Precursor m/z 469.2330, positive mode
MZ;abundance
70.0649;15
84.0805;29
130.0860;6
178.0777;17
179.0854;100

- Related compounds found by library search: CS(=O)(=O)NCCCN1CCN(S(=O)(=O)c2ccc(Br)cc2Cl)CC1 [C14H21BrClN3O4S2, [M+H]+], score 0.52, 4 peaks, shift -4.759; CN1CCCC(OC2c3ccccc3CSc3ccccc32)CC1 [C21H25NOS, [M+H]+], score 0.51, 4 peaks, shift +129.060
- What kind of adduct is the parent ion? [M+H]+
- MolecularFormula: C26H32N2O6
- Structure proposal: CC(C)(C)OC(=O)NCCCC(C(=O)O)N(C)C(=O)OCC1c2ccccc2-c2ccccc21
- Annotated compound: Fmoc-N-Me-Orn(Boc)-OH
- Instrument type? Orbitrap ID-X
- Collision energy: NCE 60
